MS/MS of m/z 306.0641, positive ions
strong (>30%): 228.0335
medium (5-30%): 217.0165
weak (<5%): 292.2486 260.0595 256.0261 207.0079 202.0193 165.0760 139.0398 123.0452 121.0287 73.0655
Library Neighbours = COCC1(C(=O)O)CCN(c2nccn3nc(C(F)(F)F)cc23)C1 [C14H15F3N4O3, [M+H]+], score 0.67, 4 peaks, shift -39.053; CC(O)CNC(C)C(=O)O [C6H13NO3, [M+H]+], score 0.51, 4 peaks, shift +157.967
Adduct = [M+H]+
Neutral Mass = 305.0569
Formula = C11H15NO7S
Fragments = 256.0261 C10H10NO5S+, 228.0335 C9H10NO4S+, 217.0165 C8H9O5S+
Smiles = COC(=O)c1c(C)oc(C)c1S(=O)(=O)NC(C)C(=O)O
Instrument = Bruker timsTOF Pro 2
Collision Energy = 20 eV
Ccs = 171.3
